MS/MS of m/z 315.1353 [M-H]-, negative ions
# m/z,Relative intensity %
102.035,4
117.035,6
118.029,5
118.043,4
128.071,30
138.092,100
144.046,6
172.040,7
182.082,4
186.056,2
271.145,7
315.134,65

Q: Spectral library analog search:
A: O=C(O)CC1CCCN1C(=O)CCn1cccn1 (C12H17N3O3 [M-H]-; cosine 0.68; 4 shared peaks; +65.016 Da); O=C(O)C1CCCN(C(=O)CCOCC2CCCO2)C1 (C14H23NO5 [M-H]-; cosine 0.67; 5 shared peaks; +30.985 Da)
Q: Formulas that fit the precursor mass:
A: C17H20N2O4 (+0.9 ppm), C9H24N4O6S (+2.9 ppm), C8H25N6O3PS (-6.5 ppm); 47 CHNOPSFCl formulas within 10 ppm
Q: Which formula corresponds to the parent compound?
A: C17H20N2O4
Q: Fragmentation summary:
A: 271.145 C16H19N2O2-, 172.040 C10H6NO2-, 144.046 C9H6NO-, 128.071 C6H10NO2-, 118.029 C7H4NO-
Q: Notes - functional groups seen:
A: carboxylic acid, methoxy, tertiary amine, benzene ring, pyrrolidine
Q: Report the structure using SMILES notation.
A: COc1ccc(-c2cc(CN3CCCC3(C)C(=O)O)on2)cc1
Q: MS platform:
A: Bruker timsTOF Pro 2
Q: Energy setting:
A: 20/40/60 eV combined
Q: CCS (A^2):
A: 195.4
